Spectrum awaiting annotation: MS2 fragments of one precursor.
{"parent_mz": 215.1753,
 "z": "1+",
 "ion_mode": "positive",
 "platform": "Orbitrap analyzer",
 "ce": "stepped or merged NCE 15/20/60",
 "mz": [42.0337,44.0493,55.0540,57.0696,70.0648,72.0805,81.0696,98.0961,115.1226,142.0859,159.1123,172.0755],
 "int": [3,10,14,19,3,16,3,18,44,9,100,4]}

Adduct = [M+H]+
Neutral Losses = C4H8 (butene) to 159.1123, C5H8O2 (C5H8O2 (Boc group as isobutene + CO2)) to 115.1226
Formula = C11H22N2O2
Smiles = CC1(C)CN(C(=O)OC(C)(C)C)CCN1
